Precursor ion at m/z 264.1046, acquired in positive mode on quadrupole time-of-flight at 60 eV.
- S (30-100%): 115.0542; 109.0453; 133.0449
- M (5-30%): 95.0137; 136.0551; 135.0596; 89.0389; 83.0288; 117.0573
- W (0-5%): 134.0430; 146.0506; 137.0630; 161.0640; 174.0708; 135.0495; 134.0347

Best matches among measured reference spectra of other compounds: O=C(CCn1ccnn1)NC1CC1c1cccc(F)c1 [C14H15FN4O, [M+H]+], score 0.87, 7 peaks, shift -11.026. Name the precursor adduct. [M+H]+. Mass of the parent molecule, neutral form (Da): 263.0958. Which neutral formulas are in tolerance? C9H17F4NOS (+2.4 ppm), C14H14FNO3 (+5.9 ppm), C10H13N7S (+7.6 ppm); 17 CHNOPSFCl formulas within 10 ppm. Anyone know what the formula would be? C14H14FNO3. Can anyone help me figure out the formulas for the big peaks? 133.0449 C9H6F+, 115.0542 C9H7+, 109.0453 C7H6F+. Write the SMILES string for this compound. O=C(O)C1(C(=O)NC2CC2c2cccc(F)c2)CC1.
